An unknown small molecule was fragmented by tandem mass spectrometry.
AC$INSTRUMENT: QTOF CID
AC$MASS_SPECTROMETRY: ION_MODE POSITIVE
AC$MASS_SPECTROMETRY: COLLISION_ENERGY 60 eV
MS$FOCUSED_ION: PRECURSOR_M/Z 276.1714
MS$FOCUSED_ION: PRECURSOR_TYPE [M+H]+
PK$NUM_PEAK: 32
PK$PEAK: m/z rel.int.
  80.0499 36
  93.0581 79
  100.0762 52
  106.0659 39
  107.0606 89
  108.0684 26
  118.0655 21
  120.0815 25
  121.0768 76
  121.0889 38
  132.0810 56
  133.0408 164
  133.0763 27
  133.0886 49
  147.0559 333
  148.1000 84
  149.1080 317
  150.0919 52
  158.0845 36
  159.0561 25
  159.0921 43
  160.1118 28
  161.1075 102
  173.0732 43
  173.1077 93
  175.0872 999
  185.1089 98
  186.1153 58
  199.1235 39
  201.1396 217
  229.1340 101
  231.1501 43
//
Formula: C15H21N3O2
Smiles: NC1(C(=O)Nc2cnc3c(c2)CCCC3)CCOCC1
